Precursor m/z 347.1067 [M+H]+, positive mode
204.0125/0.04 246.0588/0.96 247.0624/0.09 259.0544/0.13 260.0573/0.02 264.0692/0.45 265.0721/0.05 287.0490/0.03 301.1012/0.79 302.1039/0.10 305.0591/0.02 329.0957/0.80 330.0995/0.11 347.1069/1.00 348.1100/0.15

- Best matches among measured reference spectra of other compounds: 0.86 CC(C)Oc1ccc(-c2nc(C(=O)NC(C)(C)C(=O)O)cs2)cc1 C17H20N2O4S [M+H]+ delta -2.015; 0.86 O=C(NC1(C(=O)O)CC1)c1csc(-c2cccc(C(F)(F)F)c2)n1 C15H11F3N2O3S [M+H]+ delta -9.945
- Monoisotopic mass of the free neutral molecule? 346.0987
- Identify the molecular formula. C17H18N2O4S
- Which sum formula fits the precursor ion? C17H19N2O4S+
- Number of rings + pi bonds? 10
- Which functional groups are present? carboxylic acid; amide; benzene ring; thiazole
- Predicted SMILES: CC(C)Oc1ccc(-c2nc(C(=O)NC3(C(=O)O)CC3)cs2)cc1
- Which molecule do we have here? 1-{2-[4-(propan-2-yloxy)phenyl]-1,3-thiazole-4-amido}cyclopropane-1-carboxylic acid
- Which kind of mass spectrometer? Bruker timsTOF Pro 2
- Collision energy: 20 eV
- Collision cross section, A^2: 189.8
